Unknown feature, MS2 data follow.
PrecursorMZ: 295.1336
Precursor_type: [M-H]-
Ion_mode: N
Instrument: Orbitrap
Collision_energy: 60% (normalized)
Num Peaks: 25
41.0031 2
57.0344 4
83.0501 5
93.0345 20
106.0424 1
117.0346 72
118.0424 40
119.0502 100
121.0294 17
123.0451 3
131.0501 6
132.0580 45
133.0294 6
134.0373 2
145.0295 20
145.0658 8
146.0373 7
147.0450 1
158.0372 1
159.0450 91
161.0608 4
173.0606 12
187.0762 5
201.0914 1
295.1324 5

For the [M-H]- case the neutral comes to 295.1336 + 1.0073 = 296.1409 Da.
Accurate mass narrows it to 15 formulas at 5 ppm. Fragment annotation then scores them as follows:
C19H20O3 -1.2 ppm, 100%
C13H21N4O2P +2.2 ppm, 100%
C12H17FN6O2 +4.0 ppm, 100%
Tied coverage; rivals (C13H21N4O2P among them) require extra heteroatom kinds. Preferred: C19H20O3, -1.2 ppm, RDBE 10.
Key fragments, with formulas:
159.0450 C10H7O2-, loss of C9H12O
132.0580 C9H8O-, loss of C10H11O2
119.0502 C8H7O-, loss of C11H12O2
118.0424 C8H6O-, loss of C11H13O2
117.0346 C8H5O-, loss of C11H14O2
The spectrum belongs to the C19H20O3 compound C(=Cc1ccc(O)cc1)C(=O)CCCCc1ccc(O)cc1.
